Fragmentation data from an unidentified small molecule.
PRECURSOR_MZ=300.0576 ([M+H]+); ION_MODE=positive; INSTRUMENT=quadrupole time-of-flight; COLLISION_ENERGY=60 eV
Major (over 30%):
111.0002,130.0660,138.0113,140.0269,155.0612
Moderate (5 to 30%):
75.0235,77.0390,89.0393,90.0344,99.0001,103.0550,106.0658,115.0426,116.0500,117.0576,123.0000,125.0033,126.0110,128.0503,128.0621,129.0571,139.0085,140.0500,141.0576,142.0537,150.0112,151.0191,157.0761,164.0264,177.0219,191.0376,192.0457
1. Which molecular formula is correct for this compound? C12H14ClN3O2S
2. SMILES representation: O=S(=O)(c1cnn(-c2ccccc2Cl)c1C)N(C)C
